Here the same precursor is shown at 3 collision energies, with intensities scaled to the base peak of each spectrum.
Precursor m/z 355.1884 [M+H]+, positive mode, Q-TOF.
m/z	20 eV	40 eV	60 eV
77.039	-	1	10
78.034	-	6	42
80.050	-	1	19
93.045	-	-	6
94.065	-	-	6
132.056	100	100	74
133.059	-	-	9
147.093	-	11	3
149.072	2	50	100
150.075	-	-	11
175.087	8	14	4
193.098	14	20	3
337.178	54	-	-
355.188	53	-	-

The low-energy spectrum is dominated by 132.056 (C7H6N3+), the high-energy spectrum by 149.072 (C8H9N2O+).
fragments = 337.178 C18H21N6O+, 193.098 C10H13N2O2+, 175.087 C10H11N2O+, 149.072 C8H9N2O+, 147.093 C9H11N2+, 132.056 C7H6N3+, 78.034 C5H4N+
formula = C18H22N6O2
smiles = CC1Cc2c(nn(C)c2C(=O)N(C)Cc2nnc3ccccn23)C(C)O1
